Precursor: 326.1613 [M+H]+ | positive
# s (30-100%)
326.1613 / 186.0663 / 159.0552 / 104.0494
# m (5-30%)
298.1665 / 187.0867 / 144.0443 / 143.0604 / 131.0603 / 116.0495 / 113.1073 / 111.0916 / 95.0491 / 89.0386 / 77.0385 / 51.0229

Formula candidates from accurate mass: C9H21ClFN9O (-0.4 ppm), C17H19N5O2 (+0.5 ppm), C17H27NOS2 (+1.9 ppm), C11H25Cl2N7 (-2.5 ppm), C16H23NO6 (+4.6 ppm); 15 CHNOPSFCl formulas within 5 ppm. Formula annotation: C17H19N5O2. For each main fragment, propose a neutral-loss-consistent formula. 187.0867 C11H11N2O+; 186.0663 C10H8N3O+; 104.0494 C7H6N+; 95.0491 C6H7O+; 77.0385 C6H5+. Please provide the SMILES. Cc1ccc(-n2cnnc2)c(C(=O)N2CCN(C3CC3)C(=O)C2)c1. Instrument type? Orbitrap ID-X, MSn scans merged into one pseudo-MS2. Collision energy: merged NCE 20/30/40/60.
